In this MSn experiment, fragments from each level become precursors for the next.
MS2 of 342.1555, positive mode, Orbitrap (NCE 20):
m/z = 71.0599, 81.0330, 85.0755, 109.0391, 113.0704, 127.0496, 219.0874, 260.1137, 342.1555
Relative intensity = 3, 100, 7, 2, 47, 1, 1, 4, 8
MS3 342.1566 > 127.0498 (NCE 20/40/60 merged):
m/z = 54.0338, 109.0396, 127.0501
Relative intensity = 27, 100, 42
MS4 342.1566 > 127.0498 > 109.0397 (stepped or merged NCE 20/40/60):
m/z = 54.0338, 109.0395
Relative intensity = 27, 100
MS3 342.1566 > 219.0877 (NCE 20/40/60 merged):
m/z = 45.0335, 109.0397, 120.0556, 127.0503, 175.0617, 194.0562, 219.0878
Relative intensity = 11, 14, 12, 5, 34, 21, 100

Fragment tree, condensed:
C17H20N5O3+ -(C7H9NO)-> C10H11N4O2+
Ionized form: [M+H]+
Best-fit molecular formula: C17H19N5O3
Structure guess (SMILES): Cn1ccc(-c2cc(C(=O)N3CCN(Cc4ccco4)CC3)no2)n1
